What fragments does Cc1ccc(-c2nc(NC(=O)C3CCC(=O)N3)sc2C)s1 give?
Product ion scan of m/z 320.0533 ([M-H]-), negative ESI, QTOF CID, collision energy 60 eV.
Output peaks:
81.0451 = 74 <C4H5N2->; 82.0296 = 31 <C4H4NO->; 109.0422 = 44 <C5H5N2O->; 110.0246 = 133 <C5H4NO2->; 121.0112 = 26; 125.0348 = 59 <C5H5N2O2->; 141.0446 = 34; 152.0470 = 1000; 160.0216 = 30; 175.0337 = 49;
182.0097 = 90 <C8H8NS2->; 193.9961 = 85
CCS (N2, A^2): 180.9
